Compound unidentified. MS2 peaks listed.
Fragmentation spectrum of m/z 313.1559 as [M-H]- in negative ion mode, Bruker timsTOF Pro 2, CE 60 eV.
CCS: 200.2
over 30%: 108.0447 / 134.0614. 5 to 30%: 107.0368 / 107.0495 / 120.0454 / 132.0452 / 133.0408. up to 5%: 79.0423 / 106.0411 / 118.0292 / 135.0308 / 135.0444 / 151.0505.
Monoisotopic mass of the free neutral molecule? 314.1630. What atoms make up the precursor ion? C18H21N2O3-. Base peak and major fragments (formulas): 151.0505 C7H7N2O2-, 134.0614 C8H8NO-, 133.0408 C7H5N2O-, 132.0452 C8H6NO-, 120.0454 C7H6NO-, 108.0447 C6H6NO-, 107.0495 C7H7O-, 107.0368 C6H5NO-. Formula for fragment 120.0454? C7H6NO-. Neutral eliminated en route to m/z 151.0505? C11H14O. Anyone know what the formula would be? C18H22N2O3. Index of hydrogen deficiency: 9. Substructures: amide; benzene ring; pyridine. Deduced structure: O=C(NCc1ccc(OCCC)cc1C)c1c[nH]c(C)cc1=O.
